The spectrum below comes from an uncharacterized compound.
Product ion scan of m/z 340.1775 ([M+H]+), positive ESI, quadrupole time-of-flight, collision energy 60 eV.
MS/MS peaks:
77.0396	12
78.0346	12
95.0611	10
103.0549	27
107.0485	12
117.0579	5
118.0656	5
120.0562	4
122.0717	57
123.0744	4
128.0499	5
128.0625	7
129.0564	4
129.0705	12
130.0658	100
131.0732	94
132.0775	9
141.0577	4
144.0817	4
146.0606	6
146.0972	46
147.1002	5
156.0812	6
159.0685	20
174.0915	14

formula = C18H21N5O2
smiles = CCOc1cccc2[nH]cc(CC(=O)NC3(c4nnc[nH]4)CCC3)c12
